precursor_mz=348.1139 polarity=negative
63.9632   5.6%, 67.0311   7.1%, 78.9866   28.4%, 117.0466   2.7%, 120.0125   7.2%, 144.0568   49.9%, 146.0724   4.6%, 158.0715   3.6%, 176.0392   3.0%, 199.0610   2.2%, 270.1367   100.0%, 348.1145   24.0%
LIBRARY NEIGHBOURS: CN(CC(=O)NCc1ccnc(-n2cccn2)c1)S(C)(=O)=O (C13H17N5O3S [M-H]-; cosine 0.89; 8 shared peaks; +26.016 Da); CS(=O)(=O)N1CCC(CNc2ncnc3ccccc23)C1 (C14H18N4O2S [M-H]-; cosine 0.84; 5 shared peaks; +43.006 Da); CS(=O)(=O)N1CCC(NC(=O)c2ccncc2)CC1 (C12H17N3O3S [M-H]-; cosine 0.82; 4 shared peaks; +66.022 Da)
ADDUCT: [M-H]-
NEUTRAL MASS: 349.1209
FORMULA: C15H19N5O3S
SMILES: CS(=O)(=O)N1CCCC1C(=O)NCc1ccnc(-n2cccn2)c1
INSTRUMENT: Bruker timsTOF Pro 2
COLLISION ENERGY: 20/40/60 eV combined
CCS: 183.9
